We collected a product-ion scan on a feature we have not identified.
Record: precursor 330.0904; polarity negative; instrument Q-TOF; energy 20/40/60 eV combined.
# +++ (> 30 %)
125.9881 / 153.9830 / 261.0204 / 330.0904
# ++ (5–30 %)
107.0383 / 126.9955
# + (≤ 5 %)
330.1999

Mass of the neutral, [M-H]- basis: 330.0904 + 1.0073 = 331.0977 Da
Elemental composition C18H18ClNO3 (+0.5 ppm, RDBE 10), picked from 72 formulas within 10 ppm.
Top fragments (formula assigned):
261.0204 C13H8ClNO3-, loss of C5H9
153.9830 C7H3ClO2-, loss of C11H14NO
126.9955 C6H4ClO-, loss of C12H13NO2
125.9881 C6H3ClO-, loss of C12H14NO2
107.0383 C6H5NO-, loss of C12H12ClO2
Possible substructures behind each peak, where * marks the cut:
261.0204 *Oc1ccc(NC(=O)c2ccc(O)c(Cl)c2)cc1
153.9830 *C(=O)c1ccc(O)c(Cl)c1
126.9955 *c1ccc(O)c(Cl)c1
125.9881 *c1ccc(O)c(Cl)c1
The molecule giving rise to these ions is O=C(Nc1ccc(OC2CCCC2)cc1)c1ccc(O)c(Cl)c1 (C18H18ClNO3).
